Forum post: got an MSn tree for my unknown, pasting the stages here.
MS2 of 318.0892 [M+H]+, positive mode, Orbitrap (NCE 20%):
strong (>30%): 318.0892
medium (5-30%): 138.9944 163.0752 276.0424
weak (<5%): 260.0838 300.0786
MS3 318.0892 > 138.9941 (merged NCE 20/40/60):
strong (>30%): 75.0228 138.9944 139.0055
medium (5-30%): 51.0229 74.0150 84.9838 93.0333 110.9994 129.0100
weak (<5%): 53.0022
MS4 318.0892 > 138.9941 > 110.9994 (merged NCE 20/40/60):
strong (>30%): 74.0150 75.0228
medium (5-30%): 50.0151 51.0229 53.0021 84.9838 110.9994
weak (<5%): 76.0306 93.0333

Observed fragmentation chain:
C17H17ClNO3+ -(C10H13NO2)-> C7H4ClO+ -(CO)-> C6H4Cl+
Q: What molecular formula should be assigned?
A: C17H16ClNO3
Q: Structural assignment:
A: CCCc1cc2c(cc1NC(=O)c1ccccc1Cl)OCO2
